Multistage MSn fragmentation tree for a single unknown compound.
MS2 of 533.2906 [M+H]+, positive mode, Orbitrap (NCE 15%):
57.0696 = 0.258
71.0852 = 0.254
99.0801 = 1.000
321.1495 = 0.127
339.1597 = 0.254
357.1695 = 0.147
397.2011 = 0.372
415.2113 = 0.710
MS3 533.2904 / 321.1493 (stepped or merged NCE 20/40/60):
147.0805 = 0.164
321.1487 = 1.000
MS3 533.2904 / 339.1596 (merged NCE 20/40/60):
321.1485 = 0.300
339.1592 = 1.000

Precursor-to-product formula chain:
C30H42FO7+, minus C12H20O3 gives C18H22FO4+
C30H42FO7+, minus C9H19FO3 gives C21H23O4+
Provide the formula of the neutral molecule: C30H41FO7
Best-matching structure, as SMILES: CC(C)(C)CC(=O)OCC(=O)C12OC(C)(C)OC1CC1C3CCC4=CC(=O)C=CC4(C)C3(F)C(O)CC12C
What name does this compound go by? Triamcinolone hexacetonide
